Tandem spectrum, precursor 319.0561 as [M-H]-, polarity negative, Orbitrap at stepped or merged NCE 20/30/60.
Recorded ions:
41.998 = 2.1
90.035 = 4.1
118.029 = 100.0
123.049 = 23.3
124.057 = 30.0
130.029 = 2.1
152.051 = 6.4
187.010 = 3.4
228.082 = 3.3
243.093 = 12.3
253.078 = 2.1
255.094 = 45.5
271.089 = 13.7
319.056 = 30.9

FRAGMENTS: 124.057 C7H7FN-, 118.029 C7H4NO-, 90.035 C6H4N-
FORMULA: C15H13FN2O3S
RDBE: 10
SMILES: Cc1ccc(NS(=O)(=O)Cc2noc3ccccc23)cc1F
